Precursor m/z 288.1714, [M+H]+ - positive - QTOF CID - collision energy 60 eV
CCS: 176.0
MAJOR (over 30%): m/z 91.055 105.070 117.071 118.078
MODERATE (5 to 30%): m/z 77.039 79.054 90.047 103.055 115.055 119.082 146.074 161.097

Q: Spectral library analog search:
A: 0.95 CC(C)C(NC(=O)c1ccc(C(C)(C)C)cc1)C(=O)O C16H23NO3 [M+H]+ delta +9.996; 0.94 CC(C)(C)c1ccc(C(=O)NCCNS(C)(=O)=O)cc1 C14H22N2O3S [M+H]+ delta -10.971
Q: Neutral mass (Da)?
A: 287.1634
Q: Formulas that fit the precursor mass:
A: C11H24F3N3S (-0.6 ppm), C8H23ClFN7O (+1.6 ppm), C7H23FN7O2P (+2.2 ppm), C16H21N3O2 (+2.6 ppm), C14H26NO3P (-3.2 ppm); 14 CHNOPSFCl formulas within 10 ppm
Q: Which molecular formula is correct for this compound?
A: C16H21N3O2
Q: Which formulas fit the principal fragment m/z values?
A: 161.097 C11H13O+; 118.078 C9H10+; 117.071 C9H9+; 115.055 C9H7+; 77.039 C6H5+
Q: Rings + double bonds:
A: 8
Q: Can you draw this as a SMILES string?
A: c1(C)noc(CCNC(=O)c2ccc(C(C)(C)C)cc2)n1
